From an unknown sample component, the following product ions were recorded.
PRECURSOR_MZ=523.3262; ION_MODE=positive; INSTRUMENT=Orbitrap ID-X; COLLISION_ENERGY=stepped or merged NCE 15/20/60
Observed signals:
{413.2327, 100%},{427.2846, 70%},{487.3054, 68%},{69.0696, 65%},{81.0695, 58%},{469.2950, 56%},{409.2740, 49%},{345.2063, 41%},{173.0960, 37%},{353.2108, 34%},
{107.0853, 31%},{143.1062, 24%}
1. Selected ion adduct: [M+H]+
2. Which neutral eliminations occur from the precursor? H4O2 (two waters) to 487.3054
3. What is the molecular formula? C29H46O8
4. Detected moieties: ester, ketone, alcohol, steroid-type tetracycle
5. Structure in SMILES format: CC(=O)OC1CC2C(=O)C=C3C(CCC4(C)C(C(C)(O)C(O)CCC(C)(C)O)CCC34O)C2(C)CC1O
6. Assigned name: 3-O-Acetyl-20-hydroxyecdysone
